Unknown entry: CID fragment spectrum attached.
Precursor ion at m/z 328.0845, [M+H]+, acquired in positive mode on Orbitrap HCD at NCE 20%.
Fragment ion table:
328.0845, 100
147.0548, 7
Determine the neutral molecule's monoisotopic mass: 327.0775
Precursor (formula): C17H15ClN3O2+
Which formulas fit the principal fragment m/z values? 147.0548 C8H7N2O+
Interpret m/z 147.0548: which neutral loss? C9H8ClNO
Proposed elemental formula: C17H14ClN3O2
Degrees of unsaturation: 12
Assigned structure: O=C(Cn1cnc2ccccc2c1=O)NCc1ccc(Cl)cc1
